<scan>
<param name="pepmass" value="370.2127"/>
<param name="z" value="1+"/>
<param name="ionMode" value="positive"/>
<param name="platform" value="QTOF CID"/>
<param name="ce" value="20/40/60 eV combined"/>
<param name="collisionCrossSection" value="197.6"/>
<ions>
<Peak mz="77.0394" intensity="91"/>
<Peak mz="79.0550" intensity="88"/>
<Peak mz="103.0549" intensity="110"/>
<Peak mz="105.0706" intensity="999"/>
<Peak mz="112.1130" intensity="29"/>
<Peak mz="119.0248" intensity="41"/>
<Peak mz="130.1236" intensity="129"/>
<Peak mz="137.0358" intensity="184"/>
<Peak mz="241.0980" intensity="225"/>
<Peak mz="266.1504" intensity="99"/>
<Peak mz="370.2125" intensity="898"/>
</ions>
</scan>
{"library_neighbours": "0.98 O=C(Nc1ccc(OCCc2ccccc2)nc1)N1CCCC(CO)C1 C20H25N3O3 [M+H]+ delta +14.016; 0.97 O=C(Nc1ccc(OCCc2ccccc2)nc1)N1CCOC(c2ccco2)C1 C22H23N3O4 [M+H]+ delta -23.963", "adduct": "[M+H]+", "formula": "C21H27N3O3", "fragments": "266.1504 C13H20N3O3+; 241.0980 C14H13N2O2+; 137.0358 C6H5N2O2+; 130.1236 C7H16NO+; 105.0706 C8H9+; 103.0549 C8H7+; 79.0550 C6H7+; 77.0394 C6H5+", "diagnostic_ions": "77.0394 = phenyl", "smiles": "CC(O)C1CCN(C(=O)Nc2ccc(OCCc3ccccc3)nc2)CC1"}
